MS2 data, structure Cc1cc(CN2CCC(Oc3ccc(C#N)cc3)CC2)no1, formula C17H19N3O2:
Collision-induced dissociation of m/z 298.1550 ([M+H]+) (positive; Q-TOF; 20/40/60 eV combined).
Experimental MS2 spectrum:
82.0652 3 <C5H8N+>;
96.0812 13 <C6H10N+>;
102.0343 4 <C7H4N+>;
116.0498 6 <C8H6N+>;
120.0449 2 <C7H6NO+>;
132.0448 5 <C8H6NO+>;
172.0763 2 <C11H10NO+>;
179.1184 10 <C10H15N2O+>;
215.1184 100 <C13H15N2O+>;
298.1555 65 <C17H20N3O2+>
